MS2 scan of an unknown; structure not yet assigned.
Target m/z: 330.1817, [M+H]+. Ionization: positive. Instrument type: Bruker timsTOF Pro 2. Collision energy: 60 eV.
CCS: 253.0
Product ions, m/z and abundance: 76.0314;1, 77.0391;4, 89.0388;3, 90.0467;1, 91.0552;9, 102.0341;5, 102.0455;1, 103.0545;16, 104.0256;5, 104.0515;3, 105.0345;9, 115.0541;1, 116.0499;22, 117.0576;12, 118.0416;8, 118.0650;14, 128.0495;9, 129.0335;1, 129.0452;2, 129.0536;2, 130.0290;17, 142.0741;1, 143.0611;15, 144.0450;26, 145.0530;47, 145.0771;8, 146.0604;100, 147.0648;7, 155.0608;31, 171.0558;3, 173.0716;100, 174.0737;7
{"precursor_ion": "C18H24N3O3+", "diagnostic_ions": "77.0391 = phenyl", "formula": "C18H23N3O3", "groups": "amide; benzene ring", "smiles": "CCN(CC1CCOC1)C(=O)Cn1nc(C)c2ccccc2c1=O"}
